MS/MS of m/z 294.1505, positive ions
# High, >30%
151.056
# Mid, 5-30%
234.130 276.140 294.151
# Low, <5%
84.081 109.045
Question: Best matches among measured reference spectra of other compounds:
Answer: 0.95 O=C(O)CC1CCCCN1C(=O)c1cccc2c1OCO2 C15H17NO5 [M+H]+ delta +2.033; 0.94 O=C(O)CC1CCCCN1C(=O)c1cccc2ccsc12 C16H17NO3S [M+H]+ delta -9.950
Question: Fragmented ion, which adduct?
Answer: [M+H]+
Question: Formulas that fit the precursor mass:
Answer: C16H20FNO3 (+1.7 ppm), C14H22F3NS (+2.4 ppm), C11H21ClFN5O (+4.6 ppm), C9H17F2N7O2 (+7.0 ppm); 18 CHNOPSFCl formulas within 10 ppm
Question: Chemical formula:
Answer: C16H20FNO3
Question: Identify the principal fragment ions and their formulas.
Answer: 276.140 C16H19FNO2+; 234.130 C14H17FNO+; 151.056 C9H8FO+; 84.081 C5H10N+
Question: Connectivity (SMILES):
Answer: CCc1ccc(F)cc1C(=O)N1CCCCC1CC(=O)O
Question: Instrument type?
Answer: Bruker timsTOF Pro 2
Question: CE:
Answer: 20 eV
Question: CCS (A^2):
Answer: 164.1
